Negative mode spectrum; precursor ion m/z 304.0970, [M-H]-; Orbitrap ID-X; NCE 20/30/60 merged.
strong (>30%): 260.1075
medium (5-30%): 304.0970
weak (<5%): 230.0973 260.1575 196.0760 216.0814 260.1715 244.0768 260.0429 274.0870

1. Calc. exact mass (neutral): 305.1052
2. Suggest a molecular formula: C19H15NO3
3. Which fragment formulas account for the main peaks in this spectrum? 260.1075 C18H14NO-
4. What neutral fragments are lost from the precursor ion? CO2 (carbon dioxide) to 260.1075
5. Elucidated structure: O=C(O)c1c2c(nc3ccccc13)C(=Cc1ccco1)CCC2
